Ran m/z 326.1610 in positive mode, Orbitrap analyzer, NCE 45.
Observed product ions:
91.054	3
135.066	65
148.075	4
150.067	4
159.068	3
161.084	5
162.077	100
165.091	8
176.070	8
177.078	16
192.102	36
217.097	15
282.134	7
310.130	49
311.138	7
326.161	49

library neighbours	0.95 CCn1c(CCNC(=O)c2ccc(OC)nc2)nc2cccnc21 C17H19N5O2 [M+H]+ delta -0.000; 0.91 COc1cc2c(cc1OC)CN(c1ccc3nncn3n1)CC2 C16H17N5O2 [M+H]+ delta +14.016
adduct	[M+H]+
neutral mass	325.1539
formula	C17H19N5O2
fragments	311.138 C16H17N5O2+; 310.130 C16H16N5O2+; 192.102 C11H14NO2+; 177.078 C10H11NO2+; 176.070 C10H10NO2+; 165.091 C10H13O2+; 162.077 C7H8N5+; 135.066 C6H7N4+
groups	methoxy, benzene ring
smiles	COc1cc2c(cc1OC)CN(c1ccc3nnc(C)n3n1)CC2
